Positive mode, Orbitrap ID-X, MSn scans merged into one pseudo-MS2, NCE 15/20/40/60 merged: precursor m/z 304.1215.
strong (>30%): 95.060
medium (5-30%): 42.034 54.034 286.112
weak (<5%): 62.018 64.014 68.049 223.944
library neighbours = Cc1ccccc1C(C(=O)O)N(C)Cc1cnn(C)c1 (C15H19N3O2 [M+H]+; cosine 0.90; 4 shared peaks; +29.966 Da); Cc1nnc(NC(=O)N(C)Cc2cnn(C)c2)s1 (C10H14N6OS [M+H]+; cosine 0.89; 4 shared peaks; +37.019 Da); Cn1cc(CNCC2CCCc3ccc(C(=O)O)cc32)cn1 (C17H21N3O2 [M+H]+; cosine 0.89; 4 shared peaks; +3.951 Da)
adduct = [M+H]+
formula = C14H17N5OS
fragments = 286.112 C14H16N5S+, 95.060 C5H7N2+
smiles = c1ccc(C(C)(O)Cc2cn(Cc3cnn(C)c3)nn2)s1
